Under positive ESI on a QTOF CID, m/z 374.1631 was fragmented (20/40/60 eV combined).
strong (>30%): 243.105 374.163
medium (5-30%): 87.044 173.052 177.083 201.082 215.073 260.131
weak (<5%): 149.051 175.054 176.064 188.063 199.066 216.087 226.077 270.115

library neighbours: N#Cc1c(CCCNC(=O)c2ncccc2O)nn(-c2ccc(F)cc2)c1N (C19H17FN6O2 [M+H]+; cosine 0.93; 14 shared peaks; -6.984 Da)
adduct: [M+H]+
candidate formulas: C18H20FN5O3 (+2.2 ppm), C13H29ClFN5S2 (+5.7 ppm), C18H23ClF3N3 (+6.9 ppm); 73 CHNOPSFCl formulas within 10 ppm
formula: C18H20FN5O3
fragments: 270.115 C14H13FN5+; 260.131 C13H15FN5+; 243.105 C13H12FN4+; 226.077 C13H9FN3+; 215.073 C11H8FN4+; 201.082 C12H10FN2+; 173.052 C10H6FN2+; 87.044 C4H7O2+
smiles: C(#N)c1c(CCCNC(=O)C2COCCO2)nn(-c2ccc(F)cc2)c1N
